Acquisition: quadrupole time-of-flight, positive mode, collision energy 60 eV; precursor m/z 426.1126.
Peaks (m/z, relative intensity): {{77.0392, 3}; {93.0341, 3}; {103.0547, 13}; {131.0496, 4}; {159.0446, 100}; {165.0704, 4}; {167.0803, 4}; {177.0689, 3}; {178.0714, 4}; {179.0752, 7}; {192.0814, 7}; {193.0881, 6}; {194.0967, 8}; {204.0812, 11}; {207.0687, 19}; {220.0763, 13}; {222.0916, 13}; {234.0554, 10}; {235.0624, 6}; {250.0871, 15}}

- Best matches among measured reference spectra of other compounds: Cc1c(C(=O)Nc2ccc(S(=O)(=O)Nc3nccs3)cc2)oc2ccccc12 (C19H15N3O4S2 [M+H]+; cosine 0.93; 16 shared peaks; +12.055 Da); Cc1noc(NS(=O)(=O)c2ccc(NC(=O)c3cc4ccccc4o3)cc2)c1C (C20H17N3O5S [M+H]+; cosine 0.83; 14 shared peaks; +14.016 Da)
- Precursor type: [M+H]+
- neutral_monoisotopic_mass: 425.1045
- Which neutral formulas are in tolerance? C27H17F2NS (+0.8 ppm), C19H13F2N7O3 (+1.2 ppm), C15H22Cl2F5N3O (-1.6 ppm), C21H19N3O5S (+1.8 ppm); 229 CHNOPSFCl formulas within 10 ppm
- Suggest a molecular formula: C21H19N3O5S
- Precursor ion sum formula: C21H20N3O5S+
- Peak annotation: 250.0871 C16H12NO2+; 222.0916 C15H12NO+; 220.0763 C15H10NO+; 159.0446 C10H7O2+; 103.0547 C8H7+
- Loss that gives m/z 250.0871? C5H8N2O3S
- Elucidated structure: Cc1noc(NS(=O)(=O)c2ccc(NC(=O)c3oc4ccccc4c3C)cc2)c1C
